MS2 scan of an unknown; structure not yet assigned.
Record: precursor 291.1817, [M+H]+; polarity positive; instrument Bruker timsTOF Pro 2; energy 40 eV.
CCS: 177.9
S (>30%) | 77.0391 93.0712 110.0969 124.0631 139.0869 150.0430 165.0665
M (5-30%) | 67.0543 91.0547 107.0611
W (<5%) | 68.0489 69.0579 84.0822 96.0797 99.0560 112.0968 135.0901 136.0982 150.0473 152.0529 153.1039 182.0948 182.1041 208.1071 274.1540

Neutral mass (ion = [M+H]+): 291.1817 - 1.0073 = 290.1744 Da.
Note: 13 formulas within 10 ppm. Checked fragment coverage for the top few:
C15H22N4O2 +0.5 ppm, 96%
C8H22N10S -1.9 ppm, 95%
C8H19FN10O +5.8 ppm, 90%
C11H18N10 +9.8 ppm, 70%
m/z 99.0560 fits C4H7N2O+ from C15H22N4O2 but has no sub-formula in C8H22N10S.
Fragment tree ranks C15H22N4O2 first (+0.5 ppm, RDBE 7).
Peak-by-peak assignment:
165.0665 C8H9N2O2+, loss of C7H14N2
150.0430 C7H6N2O2+, loss of C8H17N2
139.0869 C7H11N2O+, loss of C8H12N2O
124.0631 C6H8N2O+, loss of C9H15N2O
110.0969 C7H12N+, loss of C8H11N3O2
93.0712 C7H9+, loss of C8H14N4O2
77.0391 C6H5+, loss of C9H18N4O2
Candidate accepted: COc1ncc(C)cc1NC(=O)NC1CC2CCC(C1)N2, C15H22N4O2.
